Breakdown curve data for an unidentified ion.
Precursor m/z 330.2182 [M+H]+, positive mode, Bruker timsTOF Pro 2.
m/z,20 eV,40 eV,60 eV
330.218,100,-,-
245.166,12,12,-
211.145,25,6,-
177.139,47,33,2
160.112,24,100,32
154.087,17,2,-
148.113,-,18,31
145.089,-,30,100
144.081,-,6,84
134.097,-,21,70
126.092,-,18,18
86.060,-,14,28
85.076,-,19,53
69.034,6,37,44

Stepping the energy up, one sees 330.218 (C19H28N3O2+) lose its lead to 145.089 (C10H11N+).
Question: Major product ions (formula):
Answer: 245.166 C15H21N2O+, 211.145 C11H19N2O2+, 177.139 C11H17N2+, 160.112 C11H14N+, 154.087 C8H12NO2+, 148.113 C10H14N+, 145.089 C10H11N+, 144.081 C10H10N+
Question: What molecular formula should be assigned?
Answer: C19H27N3O2
Question: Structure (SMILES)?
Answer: CC1CN(C)c2ccccc2CN1C(=O)CCCNC(=O)C1CC1
